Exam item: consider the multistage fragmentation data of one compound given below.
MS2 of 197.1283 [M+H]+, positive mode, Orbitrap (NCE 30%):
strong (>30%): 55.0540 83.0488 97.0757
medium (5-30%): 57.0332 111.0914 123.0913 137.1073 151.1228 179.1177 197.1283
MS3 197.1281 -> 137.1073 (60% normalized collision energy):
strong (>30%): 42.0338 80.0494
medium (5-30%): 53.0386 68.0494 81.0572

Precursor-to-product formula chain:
C10H17N2O2+ -(C2H4O2)-> C8H13N2+
{"formula": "C10H16N2O2", "smiles": "Cc1cc(C)n(C(C)C(C)C(=O)O)n1"}
